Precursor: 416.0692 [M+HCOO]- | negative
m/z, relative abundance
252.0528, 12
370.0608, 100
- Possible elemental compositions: C15H18ClN3O4S (+0.9 ppm), C13H9N9O5 (-4.5 ppm), C16H19ClFN3S2 (+4.6 ppm); 74 CHNOPSFCl formulas within 5 ppm
- Formula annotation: C15H18ClN3O4S
- Structure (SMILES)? O=C(CN1CCN(c2cccc(Cl)c2)C1=O)NC1CCS(=O)(=O)C1
- MS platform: Orbitrap ID-X
- Collision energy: NCE 15%
